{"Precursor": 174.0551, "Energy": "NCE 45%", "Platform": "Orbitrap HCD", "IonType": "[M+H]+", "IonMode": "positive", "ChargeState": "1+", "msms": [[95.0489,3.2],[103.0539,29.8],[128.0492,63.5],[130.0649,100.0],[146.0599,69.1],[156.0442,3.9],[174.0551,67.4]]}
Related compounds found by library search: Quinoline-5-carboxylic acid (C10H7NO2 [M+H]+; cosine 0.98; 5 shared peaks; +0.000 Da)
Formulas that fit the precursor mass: C10H7NO2 (+0.8 ppm), C5H10F3NS (-4.5 ppm)
What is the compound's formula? C10H7NO2
So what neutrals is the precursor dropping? H2O (water) to 156.0442; CO (carbon monoxide) to 146.0599; CO2 (carbon dioxide) to 130.0649; CH2O2 (formic acid (or H2O + CO)) to 128.0492
Proposed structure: O=C(O)c1cncc2ccccc12
Compound: Isoquinoline-4-carboxylic acid
